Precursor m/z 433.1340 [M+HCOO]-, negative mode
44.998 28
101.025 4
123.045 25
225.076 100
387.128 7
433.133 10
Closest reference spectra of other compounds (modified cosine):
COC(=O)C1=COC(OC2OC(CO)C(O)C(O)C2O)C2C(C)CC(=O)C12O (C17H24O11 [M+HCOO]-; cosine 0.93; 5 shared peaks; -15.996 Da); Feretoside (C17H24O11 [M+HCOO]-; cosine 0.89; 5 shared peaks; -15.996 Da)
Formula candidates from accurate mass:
C18H25FO6S (+0.5 ppm), C17H24O10 (-3.0 ppm), C12H26FN4O5PS (+3.2 ppm), C15H22F5N2O2P (+4.9 ppm); 66 CHNOPSFCl formulas within 5 ppm
MolecularFormula:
C17H24O10
Class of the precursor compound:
Lipids and lipid-like molecules > Prenol lipids > Terpene glycosides
Natural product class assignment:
Terpenoids > Monoterpenoids > Iridoids monoterpenoids
Name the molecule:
Geniposide
SMILES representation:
COC(=O)C1=COC(OC2OC(CO)C(O)C(O)C2O)C2C(CO)=CCC12
MS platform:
Orbitrap ID-X
Energy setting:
NCE 15
